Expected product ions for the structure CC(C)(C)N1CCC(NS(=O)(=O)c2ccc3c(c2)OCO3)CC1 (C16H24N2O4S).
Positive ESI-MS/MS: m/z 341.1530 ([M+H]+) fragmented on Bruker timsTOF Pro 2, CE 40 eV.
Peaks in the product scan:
MAJOR (30-100%) | 84.081
MODERATE (5-30%) | 155.086	285.091
CCS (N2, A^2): 176.9
